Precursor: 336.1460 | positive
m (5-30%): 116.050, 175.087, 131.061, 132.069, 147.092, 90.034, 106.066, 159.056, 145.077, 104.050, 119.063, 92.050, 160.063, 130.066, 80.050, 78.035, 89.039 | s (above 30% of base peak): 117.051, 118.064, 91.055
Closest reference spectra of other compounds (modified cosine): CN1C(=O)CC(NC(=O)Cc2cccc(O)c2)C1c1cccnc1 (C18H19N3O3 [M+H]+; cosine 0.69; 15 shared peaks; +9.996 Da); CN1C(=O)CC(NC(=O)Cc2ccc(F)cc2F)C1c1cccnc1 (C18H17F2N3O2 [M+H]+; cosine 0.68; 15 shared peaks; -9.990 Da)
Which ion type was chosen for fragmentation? [M+H]+
Which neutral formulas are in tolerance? C18H17N5O2 (+1.5 ppm), C8H23F2N7OS2 (+4.1 ppm), C10H21F4N5OS (-4.7 ppm), C14H23ClFN3O3 (-7.4 ppm), C9H20F3N5O5 (-8.7 ppm); 48 CHNOPSFCl formulas within 10 ppm
Give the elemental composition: C18H17N5O2
What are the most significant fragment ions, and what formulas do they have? 175.087 C10H11N2O+; 118.064 C8H8N+; 116.050 C8H6N+
Compound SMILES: Cc1nc(C(=O)NC2CC(=O)N(C)C2c2cccnc2)ccc1C#N
Instrument: Bruker timsTOF Pro 2
Collision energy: 60 eV
Collision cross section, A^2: 192.1
